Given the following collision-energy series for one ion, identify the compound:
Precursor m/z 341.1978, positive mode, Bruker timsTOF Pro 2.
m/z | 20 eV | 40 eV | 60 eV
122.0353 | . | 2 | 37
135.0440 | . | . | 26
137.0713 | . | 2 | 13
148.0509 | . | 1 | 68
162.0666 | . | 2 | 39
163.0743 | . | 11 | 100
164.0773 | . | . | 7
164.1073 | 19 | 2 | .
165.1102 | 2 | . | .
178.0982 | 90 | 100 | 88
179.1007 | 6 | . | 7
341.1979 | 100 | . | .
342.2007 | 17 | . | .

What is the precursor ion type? [M+H]+. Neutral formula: C19H24N4O2. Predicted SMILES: CC(C)(C)c1ncc(NC(=O)N2CCOC(c3ccccc3)C2)cn1.
